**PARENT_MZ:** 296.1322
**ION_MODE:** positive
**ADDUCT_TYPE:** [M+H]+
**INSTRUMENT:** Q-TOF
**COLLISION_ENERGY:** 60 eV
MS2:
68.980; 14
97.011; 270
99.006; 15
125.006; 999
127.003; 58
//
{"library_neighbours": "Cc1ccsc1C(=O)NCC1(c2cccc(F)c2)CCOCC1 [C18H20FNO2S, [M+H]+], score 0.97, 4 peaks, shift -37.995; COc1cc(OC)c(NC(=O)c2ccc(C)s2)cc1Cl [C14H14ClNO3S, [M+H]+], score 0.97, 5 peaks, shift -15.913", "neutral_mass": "295.1242", "candidate_formulas": "C15H21NO3S (+2.4 ppm), C10H22ClN5OS (+5.3 ppm), C16H14FN5 (+5.4 ppm), C8H18FN7O2S (+7.6 ppm); 21 CHNOPSFCl formulas within 10 ppm", "formula": "C15H21NO3S", "precursor_ion": "C15H22NO3S+", "fragments": "125.006 C6H5OS+, 97.011 C5H5S+", "smiles": "CCOC(=O)C1(NC(=O)c2sccc2C)CCCCC1"}
